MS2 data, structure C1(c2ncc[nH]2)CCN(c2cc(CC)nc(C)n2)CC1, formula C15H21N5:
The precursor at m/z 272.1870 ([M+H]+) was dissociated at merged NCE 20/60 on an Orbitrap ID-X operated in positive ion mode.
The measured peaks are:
-----
81.045: 6;
95.060: 3;
106.052: 3;
107.060: 6;
109.076: 5;
119.060: 4;
120.068: 6;
121.076: 4;
123.091: 3;
133.076: 2;
135.092: 24;
138.102: 15;
150.102: 6;
164.118: 3;
202.134: 3;
272.187: 100
-----
